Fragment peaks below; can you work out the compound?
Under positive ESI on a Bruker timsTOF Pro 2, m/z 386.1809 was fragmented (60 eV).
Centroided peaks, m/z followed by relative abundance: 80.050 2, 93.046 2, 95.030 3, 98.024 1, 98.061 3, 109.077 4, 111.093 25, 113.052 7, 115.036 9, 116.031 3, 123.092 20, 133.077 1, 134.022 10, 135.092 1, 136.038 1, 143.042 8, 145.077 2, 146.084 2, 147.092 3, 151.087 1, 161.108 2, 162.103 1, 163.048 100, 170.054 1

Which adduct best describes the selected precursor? [M+H]+. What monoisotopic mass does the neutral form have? 385.1726. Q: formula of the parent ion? C17H23F3N5O2+. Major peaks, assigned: 163.048 C6H6F3N2+; 134.022 C5H3F3N+; 111.093 C6H11N2+. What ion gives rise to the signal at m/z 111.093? C6H11N2+. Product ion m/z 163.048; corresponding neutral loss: C11H17N3O2. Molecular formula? C17H22F3N5O2. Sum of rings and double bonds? 8. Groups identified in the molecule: amide; pyrazole; trifluoromethyl. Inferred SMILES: Cc1nn(C)c(C)c1C1OCCC1NC(=O)Cn1nc(C(F)(F)F)cc1C.
